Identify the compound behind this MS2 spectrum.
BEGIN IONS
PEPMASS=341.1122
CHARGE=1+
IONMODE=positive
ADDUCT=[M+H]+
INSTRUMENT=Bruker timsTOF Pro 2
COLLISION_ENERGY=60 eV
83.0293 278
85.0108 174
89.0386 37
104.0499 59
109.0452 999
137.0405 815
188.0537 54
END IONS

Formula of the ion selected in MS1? C19H18FN2OS+
Loss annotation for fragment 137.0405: C11H12N2S
Structurally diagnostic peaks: 109.0452 = fluorobenzyl
Give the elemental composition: C19H17FN2OS
Suggested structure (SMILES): c1sc(-c2ccccc2)nc1CCNC(=O)c1cccc(C)c1F
